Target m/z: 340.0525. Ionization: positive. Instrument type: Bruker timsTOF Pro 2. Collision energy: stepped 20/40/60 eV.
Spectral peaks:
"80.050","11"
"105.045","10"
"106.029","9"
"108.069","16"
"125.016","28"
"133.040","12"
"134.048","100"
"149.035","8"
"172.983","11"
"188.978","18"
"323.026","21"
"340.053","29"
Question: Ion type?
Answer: [M+H]+
Question: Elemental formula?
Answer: C14H14ClN3O3S
Question: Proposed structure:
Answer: Cc1ccc(S(=O)(=O)Nc2cccc(NC(N)=O)c2)cc1Cl
